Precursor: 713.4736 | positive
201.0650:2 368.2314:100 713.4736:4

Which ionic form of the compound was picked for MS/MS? [2M+Na]+
Elemental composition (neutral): C20H31N3O2
Formula, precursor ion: C40H62N6NaO4+
Annotate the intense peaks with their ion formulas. 368.2314 C20H31N3NaO2+
Canonical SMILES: Cc1nc(C)c(CCC(=O)N2CCCC2CC2CCCCC2)c(=O)[nH]1
Instrument: Bruker timsTOF Pro 2
CE: 20/40/60 eV combined
CCS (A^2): 280.2
